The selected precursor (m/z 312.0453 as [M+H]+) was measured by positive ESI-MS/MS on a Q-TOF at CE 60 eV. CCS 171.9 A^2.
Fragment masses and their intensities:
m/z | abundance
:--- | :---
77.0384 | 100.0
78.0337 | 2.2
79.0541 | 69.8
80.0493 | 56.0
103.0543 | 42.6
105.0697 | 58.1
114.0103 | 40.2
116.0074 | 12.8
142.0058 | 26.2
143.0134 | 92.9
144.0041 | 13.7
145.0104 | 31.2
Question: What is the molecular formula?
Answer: C14H14ClNO3S
Question: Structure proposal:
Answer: Cc1ccc(S(=O)(=O)Nc2cc(Cl)ccc2O)cc1C
